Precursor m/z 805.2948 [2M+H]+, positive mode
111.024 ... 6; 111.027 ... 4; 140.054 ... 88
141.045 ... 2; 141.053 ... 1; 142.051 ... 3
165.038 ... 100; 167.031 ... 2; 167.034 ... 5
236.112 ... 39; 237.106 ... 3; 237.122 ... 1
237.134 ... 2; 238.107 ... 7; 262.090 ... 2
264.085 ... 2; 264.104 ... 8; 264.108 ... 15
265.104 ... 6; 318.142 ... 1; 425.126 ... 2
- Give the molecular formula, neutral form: C21H26N2O2S2
- Peak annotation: 264.104 C14H18NO2S+; 237.106 C12H17N2OS+; 236.112 C13H18NOS+; 165.038 C9H9OS+; 140.054 C7H10NS+; 111.027 C6H7S+
- Assigned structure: CCCC(NC(=O)c1csc2c1CCCC2)C(=O)N1CCc2sccc2C1
- MS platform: Bruker timsTOF Pro 2
- CE: 60 eV
- CCS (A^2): 275.1
